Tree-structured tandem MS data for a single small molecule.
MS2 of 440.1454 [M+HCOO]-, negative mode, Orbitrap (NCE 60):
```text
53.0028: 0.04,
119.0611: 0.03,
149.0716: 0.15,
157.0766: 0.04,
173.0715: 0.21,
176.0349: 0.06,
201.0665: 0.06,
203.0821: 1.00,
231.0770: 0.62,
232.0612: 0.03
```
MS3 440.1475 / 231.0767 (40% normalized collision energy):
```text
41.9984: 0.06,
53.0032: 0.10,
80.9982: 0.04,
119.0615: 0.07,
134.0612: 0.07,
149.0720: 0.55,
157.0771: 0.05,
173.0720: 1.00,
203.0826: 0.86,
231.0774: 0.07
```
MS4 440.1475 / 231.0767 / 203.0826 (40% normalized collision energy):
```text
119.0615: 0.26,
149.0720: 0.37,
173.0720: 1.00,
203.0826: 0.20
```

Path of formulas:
C22H22N3O7-, minus C10H11NO4 gives C12H11N2O3-, minus CO gives C11H11N2O2-
formula	C21H21N3O5
smiles	O=C(Nc1cnc2c(c1)COCC2)C1CC(=O)N(c2ccc3c(c2)OCCO3)C1
